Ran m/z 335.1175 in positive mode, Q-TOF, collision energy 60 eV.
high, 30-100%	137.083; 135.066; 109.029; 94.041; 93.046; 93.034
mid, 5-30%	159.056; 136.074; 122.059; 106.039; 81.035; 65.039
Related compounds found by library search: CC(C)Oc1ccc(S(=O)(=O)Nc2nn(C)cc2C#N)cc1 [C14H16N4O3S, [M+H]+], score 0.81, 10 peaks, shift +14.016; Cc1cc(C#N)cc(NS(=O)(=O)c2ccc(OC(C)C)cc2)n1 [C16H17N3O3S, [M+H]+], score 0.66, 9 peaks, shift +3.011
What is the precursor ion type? [M+H]+
Predicted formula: C15H18N4O3S
What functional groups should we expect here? nitrile; sulfonamide; benzene ring; pyrazole
Compound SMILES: Cc1c(C#N)c(NS(=O)(=O)c2ccc(OC(C)C)cc2)nn1C
What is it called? N-(4-cyano-1,5-dimethyl-1H-pyrazol-3-yl)-4-(propan-2-yloxy)benzene-1-sulfonamide
